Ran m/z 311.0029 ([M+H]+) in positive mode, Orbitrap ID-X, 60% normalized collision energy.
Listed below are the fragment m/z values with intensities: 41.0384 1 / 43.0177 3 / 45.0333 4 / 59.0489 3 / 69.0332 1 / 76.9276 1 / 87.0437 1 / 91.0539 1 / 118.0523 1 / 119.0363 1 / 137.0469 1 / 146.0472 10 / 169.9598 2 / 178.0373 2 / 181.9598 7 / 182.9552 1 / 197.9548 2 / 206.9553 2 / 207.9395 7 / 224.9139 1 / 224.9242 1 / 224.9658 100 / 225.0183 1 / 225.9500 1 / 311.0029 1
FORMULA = C12H11BrN2O3
GROUPS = carboxylic acid; benzene ring; pyrimidine; aryl bromide
SMILES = CC(Cn1cnc2ccc(Br)cc2c1=O)C(=O)O
NAME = 3-(6-Bromo-4-oxoquinazolin-3(4H)-yl)-2-methylpropanoic acid
